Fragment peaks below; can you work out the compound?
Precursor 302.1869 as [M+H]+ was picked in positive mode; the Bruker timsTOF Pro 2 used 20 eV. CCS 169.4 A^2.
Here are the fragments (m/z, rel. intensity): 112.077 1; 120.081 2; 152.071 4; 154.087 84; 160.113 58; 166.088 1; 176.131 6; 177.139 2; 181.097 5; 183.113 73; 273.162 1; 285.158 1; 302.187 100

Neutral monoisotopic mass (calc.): 301.1790. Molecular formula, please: C17H23N3O2. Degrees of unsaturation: 8. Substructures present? amide; lactam; aniline nitrogen; benzene ring. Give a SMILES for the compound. CC1CN(C)c2ccccc2CN1C(=O)C1CCC(=O)NC1.
